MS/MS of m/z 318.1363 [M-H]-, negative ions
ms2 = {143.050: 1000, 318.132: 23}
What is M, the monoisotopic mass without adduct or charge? 319.1433. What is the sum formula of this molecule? C18H17N5O. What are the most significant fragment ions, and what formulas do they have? 143.050 C10H7O-. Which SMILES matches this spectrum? c1c(C)nc2ncnn2c1NCCOc1cccc2ccccc12. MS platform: Bruker timsTOF Pro 2. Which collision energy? 20 eV. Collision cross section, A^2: 184.3.
